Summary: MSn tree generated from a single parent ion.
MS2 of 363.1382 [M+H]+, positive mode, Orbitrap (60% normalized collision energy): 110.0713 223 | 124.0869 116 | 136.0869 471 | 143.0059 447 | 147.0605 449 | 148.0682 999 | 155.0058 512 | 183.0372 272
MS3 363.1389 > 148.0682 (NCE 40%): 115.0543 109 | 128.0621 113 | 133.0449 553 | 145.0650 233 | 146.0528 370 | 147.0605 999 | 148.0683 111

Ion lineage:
C18H21ClFN4O+ -(C8H12ClN4O)-> C10H9F+
1. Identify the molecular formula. C18H20ClFN4O
2. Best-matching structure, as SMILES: Cc1nnc2n1CC(C(=O)NCC1(c3ccc(F)cc3Cl)CC1)CC2
